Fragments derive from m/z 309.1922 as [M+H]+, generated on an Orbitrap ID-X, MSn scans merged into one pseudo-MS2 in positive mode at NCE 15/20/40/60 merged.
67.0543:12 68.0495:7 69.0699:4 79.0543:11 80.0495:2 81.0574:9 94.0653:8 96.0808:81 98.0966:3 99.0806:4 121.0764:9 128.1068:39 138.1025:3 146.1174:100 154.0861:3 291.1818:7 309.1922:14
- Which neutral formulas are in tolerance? C15H24N4O3 (+0.3 ppm), C13H26F2N4S (+1.0 ppm), C15H32O2S2 (+1.8 ppm), C9H25N8O2P (+3.6 ppm); 7 CHNOPSFCl formulas within 5 ppm
- Molecular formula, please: C15H24N4O3
- What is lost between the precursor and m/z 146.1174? C8H9N3O
- Substructures: alcohol; methoxy; urea; piperidine; pyrazole
- Candidate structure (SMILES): COCC1(O)CCN(C(=O)NC2CCc3[nH]ncc3C2)CC1
